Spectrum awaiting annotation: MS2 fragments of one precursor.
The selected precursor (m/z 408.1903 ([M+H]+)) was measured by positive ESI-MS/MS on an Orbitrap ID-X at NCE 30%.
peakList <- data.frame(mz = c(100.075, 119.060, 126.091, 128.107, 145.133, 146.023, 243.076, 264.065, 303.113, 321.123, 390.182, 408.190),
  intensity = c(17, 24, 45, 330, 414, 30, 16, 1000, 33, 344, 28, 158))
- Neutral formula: C23H25N3O4
- Any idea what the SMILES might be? O=C(Nc1ccccc1C(=O)NCCCN1CCOCC1)c1cc2ccccc2o1
- Which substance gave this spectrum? N-(2-{[3-(morpholin-4-yl)propyl]carbamoyl}phenyl)-1-benzofuran-2-carboxamide
